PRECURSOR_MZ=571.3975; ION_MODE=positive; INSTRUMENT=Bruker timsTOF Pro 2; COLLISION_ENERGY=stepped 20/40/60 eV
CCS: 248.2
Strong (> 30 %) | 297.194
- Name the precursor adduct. [2M+Na]+
- What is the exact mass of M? 274.2045
- Determine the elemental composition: C17H26N2O
- Formula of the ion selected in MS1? C34H52N4NaO2+
